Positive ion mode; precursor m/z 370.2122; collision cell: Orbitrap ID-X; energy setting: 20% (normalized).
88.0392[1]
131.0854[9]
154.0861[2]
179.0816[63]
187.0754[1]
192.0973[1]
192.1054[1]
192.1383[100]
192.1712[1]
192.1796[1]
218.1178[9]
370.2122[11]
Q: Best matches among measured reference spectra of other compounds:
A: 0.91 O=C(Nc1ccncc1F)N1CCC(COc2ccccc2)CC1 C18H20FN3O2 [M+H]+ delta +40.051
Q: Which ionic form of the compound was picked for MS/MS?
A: [M+H]+
Q: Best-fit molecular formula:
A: C21H27N3O3
Q: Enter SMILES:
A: c1ccccc1CCC1CN(C(=O)NCc2noc3c2CCCC3)CCO1
Q: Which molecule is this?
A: 2-(2-phenylethyl)-N-[(4,5,6,7-tetrahydro-1,2-benzoxazol-3-yl)methyl]morpholine-4-carboxamide
